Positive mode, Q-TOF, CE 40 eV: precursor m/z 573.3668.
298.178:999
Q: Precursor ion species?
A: [2M+Na]+
Q: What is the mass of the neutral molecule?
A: 275.1885
Q: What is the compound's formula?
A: C17H25NO2
